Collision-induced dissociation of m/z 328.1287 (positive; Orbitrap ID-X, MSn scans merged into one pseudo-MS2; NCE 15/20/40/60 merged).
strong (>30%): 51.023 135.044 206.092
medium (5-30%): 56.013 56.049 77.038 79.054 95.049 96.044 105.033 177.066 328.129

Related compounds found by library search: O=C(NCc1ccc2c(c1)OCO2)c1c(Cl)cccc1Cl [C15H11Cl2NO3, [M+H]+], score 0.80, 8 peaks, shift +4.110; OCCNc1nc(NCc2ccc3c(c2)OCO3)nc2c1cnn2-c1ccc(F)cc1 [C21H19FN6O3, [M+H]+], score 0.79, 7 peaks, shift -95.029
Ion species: [M+H]+
Candidate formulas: C14H21ClF3NO2 (+0.4 ppm), C12H18ClN7O2 (+1.1 ppm), C17H17N3O4 (-1.5 ppm), C10H17N9O2S (-3.6 ppm); 25 CHNOPSFCl formulas within 5 ppm
Write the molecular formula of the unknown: C17H17N3O4
Elucidated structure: O=C(NCc1ccc2c(c1)OCO2)N1CC(Oc2cccnc2)C1
